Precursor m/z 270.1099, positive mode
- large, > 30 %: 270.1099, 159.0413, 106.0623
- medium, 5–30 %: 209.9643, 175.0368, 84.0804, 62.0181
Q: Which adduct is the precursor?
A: [M+Na]+
Q: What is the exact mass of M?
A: 247.1208
Q: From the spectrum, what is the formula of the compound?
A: C14H17NO3
Q: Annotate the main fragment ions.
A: 106.0623 C5H9NNa+, 84.0804 C5H10N+
Q: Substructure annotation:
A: carboxylic acid; amide; benzene ring; piperidine
Q: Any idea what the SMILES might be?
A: Cc1cccc(C(=O)N2CCCCC2C(=O)O)c1
Q: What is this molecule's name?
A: 1-(3-METHYLBENZOYL)PIPERIDINE-2-CARBOXYLIC ACID
Q: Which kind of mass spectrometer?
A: Orbitrap ID-X
Q: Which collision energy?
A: NCE 20%
